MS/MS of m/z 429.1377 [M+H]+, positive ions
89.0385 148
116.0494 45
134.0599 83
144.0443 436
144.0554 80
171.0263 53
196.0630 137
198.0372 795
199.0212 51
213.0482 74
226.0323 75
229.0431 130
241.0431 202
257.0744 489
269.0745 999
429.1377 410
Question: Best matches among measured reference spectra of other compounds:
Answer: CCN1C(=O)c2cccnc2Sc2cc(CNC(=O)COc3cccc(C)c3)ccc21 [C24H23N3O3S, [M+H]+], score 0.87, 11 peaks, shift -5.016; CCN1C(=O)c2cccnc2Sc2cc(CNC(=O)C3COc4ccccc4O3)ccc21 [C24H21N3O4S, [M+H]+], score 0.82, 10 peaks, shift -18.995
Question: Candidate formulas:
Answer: C24H20N4O2S (-0.6 ppm), C21H24ClF3N2S (+0.8 ppm), C17H20N10S2 (-2.2 ppm); 122 CHNOPSFCl formulas within 5 ppm
Question: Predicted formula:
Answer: C24H20N4O2S
Question: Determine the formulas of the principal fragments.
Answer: 269.0745 C15H13N2OS+; 257.0744 C14H13N2OS+; 198.0372 C12H8NS+
Question: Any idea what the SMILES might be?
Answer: CCN1C(=O)c2cccnc2Sc2cc(CNC(=O)c3cccc4[nH]ccc34)ccc21
Question: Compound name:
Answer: N-[(6-ETHYL-5-OXO-5,6-DIHYDROPYRIDO[2,3-B][1,5]BENZOTHIAZEPIN-9-YL)METHYL]-1H-INDOLE-4-CARBOXAMIDE
Question: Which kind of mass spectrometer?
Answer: Orbitrap ID-X, MSn scans merged into one pseudo-MS2
Question: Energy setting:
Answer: stepped or merged NCE 20/30/40/60
